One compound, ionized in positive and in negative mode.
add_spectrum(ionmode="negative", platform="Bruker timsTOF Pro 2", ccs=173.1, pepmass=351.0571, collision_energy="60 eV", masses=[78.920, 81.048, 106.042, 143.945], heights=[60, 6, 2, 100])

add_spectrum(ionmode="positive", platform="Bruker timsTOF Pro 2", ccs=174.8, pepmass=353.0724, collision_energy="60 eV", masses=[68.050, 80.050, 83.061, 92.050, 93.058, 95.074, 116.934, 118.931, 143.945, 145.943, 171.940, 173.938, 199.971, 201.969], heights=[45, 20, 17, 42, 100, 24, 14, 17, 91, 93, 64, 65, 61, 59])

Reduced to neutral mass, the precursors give 352.0644 from 351.0571 as [M-H]-, 352.0651 from 353.0724 as [M+H]+.
What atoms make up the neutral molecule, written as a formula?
C13H17BrN6O
Main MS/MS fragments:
from the [M-H]- precursor, 143.945 C4H3BrN-; 81.048 C4H5N2-; 78.920 Br-
Output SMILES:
CCn1cc(Br)cc1C(=O)NC1CNCC1n1ccnn1
